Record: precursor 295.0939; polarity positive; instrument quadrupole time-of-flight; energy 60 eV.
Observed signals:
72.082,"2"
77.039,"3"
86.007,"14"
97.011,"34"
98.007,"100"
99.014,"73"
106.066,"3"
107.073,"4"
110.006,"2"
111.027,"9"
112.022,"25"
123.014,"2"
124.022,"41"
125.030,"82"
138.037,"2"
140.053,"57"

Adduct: [M+H]+
Formula: C14H18N2OS2
Smiles: CCC(C)(NC(=O)CCc1ccsc1)c1nccs1
